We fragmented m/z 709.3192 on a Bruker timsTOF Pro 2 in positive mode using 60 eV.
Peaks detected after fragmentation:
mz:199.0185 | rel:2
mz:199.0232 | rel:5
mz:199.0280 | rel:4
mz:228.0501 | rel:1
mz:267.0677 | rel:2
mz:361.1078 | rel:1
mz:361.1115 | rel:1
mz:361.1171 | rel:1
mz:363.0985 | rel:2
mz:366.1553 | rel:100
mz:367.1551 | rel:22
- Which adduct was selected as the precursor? [2M+Na]+
- Formula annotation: C17H21N5O3
- Unsaturation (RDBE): 10
- Groups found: amide; pyrazole; pyrimidine
- What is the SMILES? Cn1cnc2c(C(=O)N3CC4(CCC4)C3C3CCCO3)n[nH]c2c1=O
